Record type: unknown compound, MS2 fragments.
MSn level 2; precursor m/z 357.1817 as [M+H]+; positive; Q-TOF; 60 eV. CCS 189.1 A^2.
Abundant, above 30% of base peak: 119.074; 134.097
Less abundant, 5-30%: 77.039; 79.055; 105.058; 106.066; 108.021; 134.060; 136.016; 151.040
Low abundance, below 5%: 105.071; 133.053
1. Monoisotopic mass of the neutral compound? 356.1736
2. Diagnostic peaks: 77.039 = phenyl
3. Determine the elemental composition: C20H24N2O4
4. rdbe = 10
5. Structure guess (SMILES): CCc1ccc(NC(=O)COc2c(OC)cccc2C(=O)N(C)C)cc1
